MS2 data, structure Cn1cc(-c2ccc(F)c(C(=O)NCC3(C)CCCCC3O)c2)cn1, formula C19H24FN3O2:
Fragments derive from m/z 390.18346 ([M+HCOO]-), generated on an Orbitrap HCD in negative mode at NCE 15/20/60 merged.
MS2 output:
mz,intensity,formula
41.99806,35,CNO-
44.99770,999,
111.08105,72,C7H11O-
155.06090,49,C10H7N2-
168.10248,25,C9H14NO2-
175.06699,38,C10H8FN2-
344.17805,442,C19H23FN3O2-
